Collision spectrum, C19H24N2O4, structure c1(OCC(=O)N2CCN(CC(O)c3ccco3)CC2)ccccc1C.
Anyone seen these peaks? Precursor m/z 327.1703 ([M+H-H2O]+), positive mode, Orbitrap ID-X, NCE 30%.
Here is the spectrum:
97.076   22 C5H9N2+
108.057   8 C7H8O+
121.064   10 C8H9O+
136.075   9 C8H10NO+
139.086   48 C7H11N2O+
148.075   12 C9H10NO+
177.102   12 C10H13N2O+
178.110   14 C10H14N2O+
179.118   11 C10H15N2O+
191.117   7 C11H15N2O+
220.120   20 C12H16N2O2+
327.170   100 C19H23N2O3+
